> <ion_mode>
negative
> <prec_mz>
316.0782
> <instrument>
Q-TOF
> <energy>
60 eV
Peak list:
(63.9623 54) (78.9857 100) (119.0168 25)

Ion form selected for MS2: [M-H]-. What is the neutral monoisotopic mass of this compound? 317.0852. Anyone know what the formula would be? C14H20ClNO3S. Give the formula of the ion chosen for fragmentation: C14H19ClNO3S-. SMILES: CCC(CC)(CNC(=O)c1cccc(Cl)c1)S(C)(=O)=O.
